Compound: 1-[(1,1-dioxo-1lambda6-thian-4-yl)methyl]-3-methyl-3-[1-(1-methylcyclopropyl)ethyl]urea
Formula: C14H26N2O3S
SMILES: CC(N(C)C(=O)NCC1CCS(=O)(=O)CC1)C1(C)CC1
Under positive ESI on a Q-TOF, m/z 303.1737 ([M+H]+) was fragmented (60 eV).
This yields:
81.070 (100), 85.089 (68), 84.081 (58), 114.128 (49), 79.055 (44), 83.086 (28), 70.065 (28), 147.048 (16)
